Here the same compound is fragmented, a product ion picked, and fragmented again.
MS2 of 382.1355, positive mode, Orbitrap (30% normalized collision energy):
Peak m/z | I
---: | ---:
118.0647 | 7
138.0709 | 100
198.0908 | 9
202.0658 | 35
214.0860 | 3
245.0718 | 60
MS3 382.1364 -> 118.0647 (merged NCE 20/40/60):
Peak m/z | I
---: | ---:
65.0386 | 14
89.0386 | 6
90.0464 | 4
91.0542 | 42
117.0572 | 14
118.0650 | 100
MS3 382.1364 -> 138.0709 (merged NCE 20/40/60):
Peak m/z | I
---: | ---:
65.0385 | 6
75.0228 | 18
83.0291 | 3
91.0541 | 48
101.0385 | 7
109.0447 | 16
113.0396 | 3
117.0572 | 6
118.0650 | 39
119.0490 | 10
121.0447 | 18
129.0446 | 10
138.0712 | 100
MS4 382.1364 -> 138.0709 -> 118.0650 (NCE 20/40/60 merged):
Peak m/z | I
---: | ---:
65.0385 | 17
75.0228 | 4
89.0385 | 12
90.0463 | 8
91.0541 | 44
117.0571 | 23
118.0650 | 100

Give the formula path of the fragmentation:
C21H18F2N3O2+ -(C13H10F2N2O2)-> C8H8N+
C21H18F2N3O2+ -(C13H9FN2O2)-> C8H9FN+ -(FH)-> C8H8N+
Q: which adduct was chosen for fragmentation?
[M+H-H2O]+
Neutral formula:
C21H19F2N3O3
Translate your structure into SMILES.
O=C(NCc1ccc(Oc2cccnc2)c(F)c1)NCC(O)c1ccc(F)cc1
